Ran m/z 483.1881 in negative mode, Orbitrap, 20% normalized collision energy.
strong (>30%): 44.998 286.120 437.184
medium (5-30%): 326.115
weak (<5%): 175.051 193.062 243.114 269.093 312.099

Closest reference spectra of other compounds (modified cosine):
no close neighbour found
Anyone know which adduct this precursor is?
[M+HCOO]-
Formula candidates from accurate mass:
C15H30N6O7S (+0.5 ppm), C23H26N4O5 (-1.0 ppm), C24H27FN4OS (+2.1 ppm), C16H23FN10O4 (+2.6 ppm), C20H33ClF2N2O2S (-4.6 ppm); 85 CHNOPSFCl formulas within 5 ppm
Composition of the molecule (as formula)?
C23H26N4O5
Which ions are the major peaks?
437.184 C23H25N4O5-, 326.115 C17H16N3O4-, 312.099 C16H14N3O4-, 286.120 C15H16N3O3-, 175.051 C9H7N2O2-
Which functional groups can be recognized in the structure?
amide, benzene ring, furan, pyrimidine
Give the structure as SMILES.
O=C(CCn1c(=O)c2ccccc2n(CC(=O)NC2CCCC2)c1=O)NCc1ccco1
